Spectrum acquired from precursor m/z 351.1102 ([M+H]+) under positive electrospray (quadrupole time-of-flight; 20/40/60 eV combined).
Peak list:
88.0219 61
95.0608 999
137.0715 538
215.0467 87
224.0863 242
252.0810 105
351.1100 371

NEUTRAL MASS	350.1024
PRECURSOR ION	C13H18F3N4O2S+
FRAGMENTS	252.0810 C11H14N3O2S+, 215.0467 C6H10F3N2OS+, 95.0608 C5H7N2+, 88.0219 C3H6NS+
FORMULA	C13H17F3N4O2S
RDBE	6
GROUPS	amide; thioether; pyrazole; trifluoromethyl
SMILES	C(=O)(NCC(F)(F)F)C1CSCN1C(=O)CCc1cnn(C)c1
NAME	3-[3-(1-methyl-1H-pyrazol-4-yl)propanoyl]-N-(2,2,2-trifluoroethyl)-1,3-thiazolidine-4-carboxamide
